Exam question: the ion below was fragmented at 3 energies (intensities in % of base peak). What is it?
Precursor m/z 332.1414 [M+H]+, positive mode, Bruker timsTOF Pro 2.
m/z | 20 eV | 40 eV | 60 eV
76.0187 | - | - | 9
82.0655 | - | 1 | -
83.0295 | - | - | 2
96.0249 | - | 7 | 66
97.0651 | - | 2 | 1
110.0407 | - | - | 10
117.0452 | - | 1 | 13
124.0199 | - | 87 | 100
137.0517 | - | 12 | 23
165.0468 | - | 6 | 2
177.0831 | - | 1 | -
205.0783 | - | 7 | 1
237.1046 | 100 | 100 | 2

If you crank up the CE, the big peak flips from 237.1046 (C12H14FN2O2+) to 124.0199 (C6H3FNO+).
Which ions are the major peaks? 237.1046 C12H14FN2O2+; 137.0517 C7H6FN2+; 124.0199 C6H3FNO+; 117.0452 C7H5N2+; 96.0249 C5H3FN+
Chemical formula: C17H18FN3O3
Structure, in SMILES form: COC1CC(COc2cccnc2)N(C(=O)c2ccncc2F)C1
